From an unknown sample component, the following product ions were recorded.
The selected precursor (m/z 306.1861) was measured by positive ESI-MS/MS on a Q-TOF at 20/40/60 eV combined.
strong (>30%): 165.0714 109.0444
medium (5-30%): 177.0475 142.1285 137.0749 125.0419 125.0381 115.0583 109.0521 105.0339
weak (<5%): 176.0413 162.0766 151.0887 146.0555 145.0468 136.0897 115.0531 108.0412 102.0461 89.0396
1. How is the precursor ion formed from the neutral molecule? [M+H]+
2. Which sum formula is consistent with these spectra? C18H24FNO2
3. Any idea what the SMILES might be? Fc1ccc2c(c1)OCCCC2NC1CC2(CCOCC2)C1
